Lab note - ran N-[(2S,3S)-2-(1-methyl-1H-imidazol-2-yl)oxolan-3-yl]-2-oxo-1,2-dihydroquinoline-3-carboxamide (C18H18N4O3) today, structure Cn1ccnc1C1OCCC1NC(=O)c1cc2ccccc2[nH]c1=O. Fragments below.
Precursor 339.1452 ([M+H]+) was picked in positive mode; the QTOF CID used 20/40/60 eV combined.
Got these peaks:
mz,intensity
339.146,999
172.040,711
116.050,310
150.103,204
151.087,190
321.135,164
123.092,98
128.050,85
138.103,62
257.092,50
123.056,43
168.114,41
121.076,37
109.077,36
89.039,35
309.135,34
CCS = 180.2
